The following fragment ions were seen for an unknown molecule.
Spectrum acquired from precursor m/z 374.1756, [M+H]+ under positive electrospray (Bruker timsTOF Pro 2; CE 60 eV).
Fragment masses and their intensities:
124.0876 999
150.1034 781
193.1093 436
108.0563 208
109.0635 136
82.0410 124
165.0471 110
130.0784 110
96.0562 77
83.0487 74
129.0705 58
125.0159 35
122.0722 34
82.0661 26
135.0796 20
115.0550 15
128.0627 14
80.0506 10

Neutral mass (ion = [M+H]+): 374.1756 - 1.0073 = 373.1683 Da.
70 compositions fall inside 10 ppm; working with C19H24ClN5O (+3.7 ppm; RDBE 10).
Identify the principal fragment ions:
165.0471 C10H10Cl+, loss of C9H15N5O
150.1034 C8H12N3+, loss of C11H13ClN2O
124.0876 C6H10N3+, loss of C13H15ClN2O
108.0563 C5H6N3+, loss of C14H19ClN2O
82.0410 C3H4N3+, loss of C16H21ClN2O
Fragment-to-structure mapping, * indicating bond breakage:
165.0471 *C1CCCc2ccc(Cl)cc21
150.1034 *C(C)c1nnc2n1CCCC2
124.0876 *c1nnc2n1CCCC2
Assigned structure CC(NC(=O)NC1CCCc2ccc(Cl)cc21)c1nnc2n1CCCC2; molecular formula C19H24ClN5O.
